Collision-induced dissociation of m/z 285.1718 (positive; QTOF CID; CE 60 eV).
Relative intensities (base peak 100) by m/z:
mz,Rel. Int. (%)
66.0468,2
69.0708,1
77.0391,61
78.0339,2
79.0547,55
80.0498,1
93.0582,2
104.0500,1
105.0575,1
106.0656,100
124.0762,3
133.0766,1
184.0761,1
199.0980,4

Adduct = [M+H]+
Formula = C16H20N4O
Fragments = 199.0980 C11H11N4+; 106.0656 C7H8N+; 77.0391 C6H5+
Groups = amide; pyridine; pyrazole
Smiles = CCc1ccnc(C(=O)Nc2cnn(C(C)C3CC3)c2)c1
